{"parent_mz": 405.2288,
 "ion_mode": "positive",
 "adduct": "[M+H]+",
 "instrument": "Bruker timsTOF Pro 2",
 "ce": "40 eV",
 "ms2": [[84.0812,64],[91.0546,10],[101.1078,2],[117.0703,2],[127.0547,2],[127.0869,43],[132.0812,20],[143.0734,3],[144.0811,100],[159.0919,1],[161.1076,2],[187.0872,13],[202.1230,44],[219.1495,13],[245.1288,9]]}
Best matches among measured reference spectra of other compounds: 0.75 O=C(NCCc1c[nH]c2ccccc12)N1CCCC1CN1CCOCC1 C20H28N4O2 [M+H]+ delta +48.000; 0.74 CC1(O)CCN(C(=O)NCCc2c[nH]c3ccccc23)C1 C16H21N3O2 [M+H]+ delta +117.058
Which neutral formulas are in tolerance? C24H28N4O2 (+0.7 ppm), C17H28N10S (-1.0 ppm), C16H35ClF2N4OS (+6.7 ppm); 78 CHNOPSFCl formulas within 10 ppm
Molecular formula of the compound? C24H28N4O2
What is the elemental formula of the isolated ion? C24H29N4O2+
For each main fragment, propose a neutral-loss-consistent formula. 219.1495 C13H19N2O+, 202.1230 C13H16NO+, 187.0872 C11H11N2O+, 144.0811 C10H10N+, 132.0812 C9H10N+, 127.0869 C6H11N2O+, 91.0546 C7H7+, 84.0812 C5H10N+
What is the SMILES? O=C(NCCc1cc2ccccc2[nH]1)NC1CCCN(C(=O)Cc2ccccc2)C1
Which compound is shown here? 3-[2-(1H-indol-2-yl)ethyl]-1-[1-(2-phenylacetyl)piperidin-3-yl]urea
